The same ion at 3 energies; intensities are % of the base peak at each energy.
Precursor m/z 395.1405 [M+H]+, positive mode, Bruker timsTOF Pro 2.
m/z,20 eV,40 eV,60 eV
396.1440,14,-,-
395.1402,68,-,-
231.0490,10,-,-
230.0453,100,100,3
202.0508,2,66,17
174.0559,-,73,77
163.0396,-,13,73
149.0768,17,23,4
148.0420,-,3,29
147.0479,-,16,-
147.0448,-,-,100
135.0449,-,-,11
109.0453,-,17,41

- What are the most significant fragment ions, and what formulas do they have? 230.0453 C12H8NO4+, 149.0768 C10H10F+, 147.0479 C9H6FN+, 109.0453 C7H6F+
- Molecular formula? C22H19FN2O4
- Translate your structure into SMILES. O=C(NC1CC(c2ccccc2F)C1)c1ncoc1-c1ccc2c(c1)OCCO2
